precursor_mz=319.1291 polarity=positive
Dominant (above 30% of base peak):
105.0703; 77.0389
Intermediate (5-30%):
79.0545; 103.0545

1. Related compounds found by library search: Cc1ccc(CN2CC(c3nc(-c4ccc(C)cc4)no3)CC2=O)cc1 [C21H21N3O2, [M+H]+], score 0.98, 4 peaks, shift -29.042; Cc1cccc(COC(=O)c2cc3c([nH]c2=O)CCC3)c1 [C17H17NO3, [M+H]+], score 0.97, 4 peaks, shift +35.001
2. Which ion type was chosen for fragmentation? [M+H]+
3. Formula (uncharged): C14H20F2N2O2S
4. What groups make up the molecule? tertiary amine, sulfonamide, benzene ring, piperazine
5. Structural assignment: Cc1ccccc1CS(=O)(=O)N1CCN(CC(F)F)CC1
6. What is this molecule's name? 1-(2,2-difluoroethyl)-4-[(2-methylphenyl)methanesulfonyl]piperazine
7. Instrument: Bruker timsTOF Pro 2
8. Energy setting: 60 eV
9. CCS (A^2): 168.4
